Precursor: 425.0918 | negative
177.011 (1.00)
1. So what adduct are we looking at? [M+HCOO]-
2. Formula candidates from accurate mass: C21H17ClN2O3 (+2.2 ppm), C15H17F4N2O3P (+6.1 ppm), C9H23ClFN6O3PS (-7.0 ppm); 166 CHNOPSFCl formulas within 10 ppm
3. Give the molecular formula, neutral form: C21H17ClN2O3
4. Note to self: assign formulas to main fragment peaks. 177.011 C10H6ClO-
5. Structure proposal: NC(=O)C1Cc2ccccc2N1C(=O)COc1ccc(Cl)c2ccccc12
6. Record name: (2S)-1-{2-[(4-chloronaphthalen-1-yl)oxy]acetyl}-2,3-dihydro-1H-indole-2-carboxamide
7. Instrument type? Bruker timsTOF Pro 2
8. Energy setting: 40 eV
9. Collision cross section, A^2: 202.1
